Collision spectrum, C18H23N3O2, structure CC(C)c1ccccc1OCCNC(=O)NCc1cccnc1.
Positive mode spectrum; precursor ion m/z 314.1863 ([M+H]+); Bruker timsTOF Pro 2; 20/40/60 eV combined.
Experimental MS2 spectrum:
314.187 ... 100%
135.056 ... 99%
178.098 ... 37%
93.058 ... 24%
92.050 ... 23%
107.061 ... 21%
180.139 ... 20%
80.050 ... 4%
109.077 ... 4%
161.072 ... 2%
150.067 ... 2%
Collision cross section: 169.3
